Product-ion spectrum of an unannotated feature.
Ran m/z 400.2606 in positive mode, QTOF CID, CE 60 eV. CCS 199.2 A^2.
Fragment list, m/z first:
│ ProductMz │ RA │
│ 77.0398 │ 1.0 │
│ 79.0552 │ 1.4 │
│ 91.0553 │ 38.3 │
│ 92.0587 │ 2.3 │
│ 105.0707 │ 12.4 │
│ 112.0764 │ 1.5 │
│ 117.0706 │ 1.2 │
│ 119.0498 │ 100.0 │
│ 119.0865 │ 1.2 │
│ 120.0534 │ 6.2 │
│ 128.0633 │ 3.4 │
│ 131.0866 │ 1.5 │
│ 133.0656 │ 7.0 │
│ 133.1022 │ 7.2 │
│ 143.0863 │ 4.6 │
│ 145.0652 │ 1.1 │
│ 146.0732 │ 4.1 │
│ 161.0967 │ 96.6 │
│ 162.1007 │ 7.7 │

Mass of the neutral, [M+H]+ basis: 400.2606 - 1.0073 = 399.2533 Da
Q: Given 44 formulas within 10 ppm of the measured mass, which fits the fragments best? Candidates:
C23H33N3O3 +2.8 ppm, 100%
C17H34N7O2P +5.4 ppm, 100%
C16H30FN9O2 +6.7 ppm, 100%
Fragment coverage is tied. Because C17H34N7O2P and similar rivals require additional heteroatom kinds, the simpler C23H33N3O3 is chosen (+2.8 ppm; RDBE 9).
Interpreting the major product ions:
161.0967 C11H13O+, loss of C12H21N3O2
143.0863 C11H11+, loss of C12H23N3O3
133.1022 C10H13+, loss of C13H21N3O3
133.0656 C9H9O+, loss of C14H25N3O2
119.0498 C8H7O+, loss of C15H27N3O2
105.0707 C8H9+, loss of C15H25N3O3
91.0553 C7H7+, loss of C16H27N3O3; benzyl/tropylium
Formula C23H33N3O3 - structure CC1(C)Cc2cccc(CN3CCC(C(=O)N4CCC(C(N)=O)CC4)CC3)c2O1.
